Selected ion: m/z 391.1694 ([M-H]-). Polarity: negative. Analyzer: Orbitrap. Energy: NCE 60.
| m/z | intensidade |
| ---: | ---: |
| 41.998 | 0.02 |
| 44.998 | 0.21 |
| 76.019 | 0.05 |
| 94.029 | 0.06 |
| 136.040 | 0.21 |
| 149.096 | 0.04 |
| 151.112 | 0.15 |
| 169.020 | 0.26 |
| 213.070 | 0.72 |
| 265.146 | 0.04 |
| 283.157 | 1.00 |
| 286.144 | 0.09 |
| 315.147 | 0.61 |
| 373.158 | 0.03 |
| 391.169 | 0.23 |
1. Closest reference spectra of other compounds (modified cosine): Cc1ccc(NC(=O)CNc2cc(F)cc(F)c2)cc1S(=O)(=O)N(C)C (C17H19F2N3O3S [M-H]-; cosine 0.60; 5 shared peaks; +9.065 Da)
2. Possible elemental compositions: C20H28N2O4S (-0.8 ppm), C21H29FN2S2 (+2.7 ppm), C11H27F3N8S2 (+3.7 ppm); 59 CHNOPSFCl formulas within 5 ppm
3. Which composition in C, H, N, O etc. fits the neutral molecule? C20H28N2O4S
4. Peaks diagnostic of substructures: 41.998 = cyanate
5. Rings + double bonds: 8
6. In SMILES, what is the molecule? S(=O)(=O)(c1ccc(C)c(NC(=O)C23CCC(C)(C(=O)C2)C3(C)C)c1)N(C)C
